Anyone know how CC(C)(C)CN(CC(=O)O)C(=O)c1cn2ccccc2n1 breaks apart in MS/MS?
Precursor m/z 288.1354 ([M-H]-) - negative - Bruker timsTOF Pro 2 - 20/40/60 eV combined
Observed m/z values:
117.045 100
131.061 7
173.059 22
216.150 19
226.135 25
244.146 65
270.125 7
288.135 96
Collision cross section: 245.8
